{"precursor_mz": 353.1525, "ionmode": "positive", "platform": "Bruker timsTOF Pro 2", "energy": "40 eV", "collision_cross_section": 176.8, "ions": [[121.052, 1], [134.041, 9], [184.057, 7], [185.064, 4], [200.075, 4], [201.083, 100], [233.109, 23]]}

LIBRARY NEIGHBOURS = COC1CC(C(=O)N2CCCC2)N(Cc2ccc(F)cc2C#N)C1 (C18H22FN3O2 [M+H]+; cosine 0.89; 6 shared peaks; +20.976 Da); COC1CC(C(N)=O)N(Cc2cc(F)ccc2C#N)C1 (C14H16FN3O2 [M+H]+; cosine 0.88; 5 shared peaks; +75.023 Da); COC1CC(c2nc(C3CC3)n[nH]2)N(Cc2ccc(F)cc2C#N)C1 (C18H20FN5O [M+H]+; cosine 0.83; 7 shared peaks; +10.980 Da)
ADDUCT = [M+H]+
NEUTRAL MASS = 352.1448
FORMULA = C18H17FN6O
FRAGMENTS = 233.109 C13H14FN2O+, 201.083 C12H10FN2+, 200.075 C12H9FN2+, 185.064 C12H8FN+, 184.057 C12H7FN+, 134.041 C8H5FN+
SMILES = COC1CC(c2nnc3cnccn23)N(Cc2cc(F)ccc2C#N)C1
